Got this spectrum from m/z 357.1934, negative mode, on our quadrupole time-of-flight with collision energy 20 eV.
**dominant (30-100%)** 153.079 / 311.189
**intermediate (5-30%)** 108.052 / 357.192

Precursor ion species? [M+HCOO]-. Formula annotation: C18H24N4O. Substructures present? urea, benzene ring, pyrazole. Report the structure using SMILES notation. c1ccccc1CC1(NC(=O)NCc2ccnn2C)CCCC1.
